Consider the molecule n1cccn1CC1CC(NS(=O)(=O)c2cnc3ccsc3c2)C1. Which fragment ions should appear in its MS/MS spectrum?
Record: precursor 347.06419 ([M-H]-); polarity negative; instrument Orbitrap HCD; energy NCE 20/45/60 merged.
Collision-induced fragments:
Large, > 30 %	148.02247,347.06350
Medium, 5–30 %	63.96217,64.96996,67.02978,134.00699,197.96854,238.99491
Small, ≤ 5 %	174.99711,175.03316,180.96621,279.02622
